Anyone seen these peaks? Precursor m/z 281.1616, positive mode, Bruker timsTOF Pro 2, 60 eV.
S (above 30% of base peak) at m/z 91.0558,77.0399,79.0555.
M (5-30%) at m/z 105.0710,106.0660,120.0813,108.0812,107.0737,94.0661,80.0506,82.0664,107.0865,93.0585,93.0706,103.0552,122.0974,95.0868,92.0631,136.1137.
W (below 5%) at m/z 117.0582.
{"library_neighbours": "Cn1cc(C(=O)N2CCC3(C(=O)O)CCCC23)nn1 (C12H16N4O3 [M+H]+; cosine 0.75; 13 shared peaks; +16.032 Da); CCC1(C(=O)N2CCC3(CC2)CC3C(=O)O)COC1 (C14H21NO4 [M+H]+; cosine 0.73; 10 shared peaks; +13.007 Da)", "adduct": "[M+H]+", "formula": "C13H20N4O3", "name": "N-{[1-(hydroxymethyl)-6-azaspiro[2.5]octan-1-yl]methyl}-5-methyl-1,2,4-oxadiazole-3-carboxamide", "smiles": "Cc1nc(C(=O)NCC2(CO)CC23CCNCC3)no1"}
